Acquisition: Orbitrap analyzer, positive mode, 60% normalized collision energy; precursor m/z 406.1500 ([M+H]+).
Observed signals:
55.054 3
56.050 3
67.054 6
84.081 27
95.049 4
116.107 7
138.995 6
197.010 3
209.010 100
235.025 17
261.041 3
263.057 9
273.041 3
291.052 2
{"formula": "C18H23ClF3N3O2", "smiles": "COC1CCCN(C(=O)C2CCN(c3ncc(C(F)(F)F)cc3Cl)CC2)C1"}
